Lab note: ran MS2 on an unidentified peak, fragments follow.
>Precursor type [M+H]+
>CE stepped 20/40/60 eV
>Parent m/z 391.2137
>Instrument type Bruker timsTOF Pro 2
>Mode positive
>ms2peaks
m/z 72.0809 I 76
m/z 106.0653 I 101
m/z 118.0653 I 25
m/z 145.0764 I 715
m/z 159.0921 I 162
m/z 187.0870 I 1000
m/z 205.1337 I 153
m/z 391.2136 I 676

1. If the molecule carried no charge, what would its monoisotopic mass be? 390.2056
2. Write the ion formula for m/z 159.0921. C10H11N2+
3. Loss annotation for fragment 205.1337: C11H10N2O
4. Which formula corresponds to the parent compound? C23H26N4O2
5. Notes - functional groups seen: amide; lactam; benzene ring; imidazole
6. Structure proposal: CCN(C(=O)CCc1nc2c(C)cccc2[nH]1)C1CCN(c2ccccc2)C1=O
